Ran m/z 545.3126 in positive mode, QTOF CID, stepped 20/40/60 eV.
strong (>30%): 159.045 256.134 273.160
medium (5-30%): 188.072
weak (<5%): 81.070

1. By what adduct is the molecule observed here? [2M+H]+
2. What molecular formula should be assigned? C16H20N2O2
3. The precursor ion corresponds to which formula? C32H41N4O4+
4. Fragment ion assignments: 273.160 C16H21N2O2+; 256.134 C16H18NO2+; 188.072 C11H10NO2+; 159.045 C10H7O2+
5. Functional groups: amide; primary amine; benzene ring; piperidine; furan
6. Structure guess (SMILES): Cc1ccc2oc(C(=O)N3CCC(C)(N)CC3)cc2c1
